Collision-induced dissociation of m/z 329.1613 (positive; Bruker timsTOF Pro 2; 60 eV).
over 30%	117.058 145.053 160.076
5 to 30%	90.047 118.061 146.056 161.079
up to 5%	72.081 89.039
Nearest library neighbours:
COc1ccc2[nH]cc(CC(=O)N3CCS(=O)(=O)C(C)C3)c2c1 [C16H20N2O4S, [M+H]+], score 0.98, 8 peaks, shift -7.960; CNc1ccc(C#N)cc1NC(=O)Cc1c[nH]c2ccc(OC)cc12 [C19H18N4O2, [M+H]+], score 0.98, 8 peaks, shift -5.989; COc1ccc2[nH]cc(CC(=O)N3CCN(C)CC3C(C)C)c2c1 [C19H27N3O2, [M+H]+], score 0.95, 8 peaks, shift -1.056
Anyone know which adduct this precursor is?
[M+H]+
Candidate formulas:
C10H20N10OS (-0.6 ppm), C12H23F3N4OS (-1.4 ppm), C17H20N4O3 (+1.5 ppm), C17H28O2S2 (+2.9 ppm), C16H24O7 (+5.5 ppm); 44 CHNOPSFCl formulas within 10 ppm
Neutral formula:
C17H20N4O3
Structural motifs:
amide; methoxy; benzene ring; indole
Annotation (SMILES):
COc1ccc2[nH]cc(CC(=O)NC(c3ncon3)C(C)C)c2c1
